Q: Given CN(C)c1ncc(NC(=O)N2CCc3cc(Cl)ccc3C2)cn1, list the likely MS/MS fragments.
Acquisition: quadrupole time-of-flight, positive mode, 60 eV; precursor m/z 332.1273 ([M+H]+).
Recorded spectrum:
strong: 122.036 [C5H4N3O+], 150.055, 163.062, 165.078 | medium: 121.028, 149.047 [C6H5N4O+] | weak: 95.048, 121.040, 136.051, 138.067
